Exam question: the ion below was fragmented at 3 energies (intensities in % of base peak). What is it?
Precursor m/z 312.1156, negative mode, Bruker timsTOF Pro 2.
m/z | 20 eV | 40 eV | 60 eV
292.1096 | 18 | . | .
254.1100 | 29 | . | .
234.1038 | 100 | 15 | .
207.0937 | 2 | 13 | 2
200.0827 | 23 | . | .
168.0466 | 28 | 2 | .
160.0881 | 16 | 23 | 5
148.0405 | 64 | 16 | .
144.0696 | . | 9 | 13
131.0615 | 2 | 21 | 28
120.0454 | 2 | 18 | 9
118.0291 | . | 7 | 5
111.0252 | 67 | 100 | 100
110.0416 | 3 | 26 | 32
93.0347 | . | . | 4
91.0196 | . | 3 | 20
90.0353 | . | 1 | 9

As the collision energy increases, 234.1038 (C15H12N3-) gives way to 111.0252 (C6H4FO-) as the dominant ion.
Which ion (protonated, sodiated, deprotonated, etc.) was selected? [M-H]-
Fragmentation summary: 292.1096 C17H14N3O2-; 254.1100 C15H13FN3-; 234.1038 C15H12N3-; 200.0827 C11H10N3O-; 168.0466 C8H7FNO2-; 160.0881 C9H10N3-; 148.0405 C8H6NO2-; 144.0696 C9H8N2-
Give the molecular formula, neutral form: C17H16FN3O2
Q: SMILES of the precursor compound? Cc1ccc2[nH]c(CNC(=O)COc3ccccc3F)nc2c1
